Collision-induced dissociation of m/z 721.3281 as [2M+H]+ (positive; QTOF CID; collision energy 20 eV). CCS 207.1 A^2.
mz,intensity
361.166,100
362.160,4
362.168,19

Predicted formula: C21H20N4O2
What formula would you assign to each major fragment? 361.166 C21H21N4O2+
